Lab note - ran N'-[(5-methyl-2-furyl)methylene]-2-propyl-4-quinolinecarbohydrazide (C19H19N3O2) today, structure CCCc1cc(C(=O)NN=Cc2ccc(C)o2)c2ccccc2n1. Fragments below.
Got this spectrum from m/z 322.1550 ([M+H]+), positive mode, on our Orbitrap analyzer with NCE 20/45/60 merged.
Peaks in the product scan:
mass RelativeIntensity Ion
322.155 999 C19H20N3O2+
215.118 103 C13H15N2O+
213.102 361 C13H13N2O+
197.107 72 C13H13N2+
184.063 493 C11H8N2O+
172.112 257 C12H14N+
171.104 174 C12H13N+
143.073 95 C10H9N+
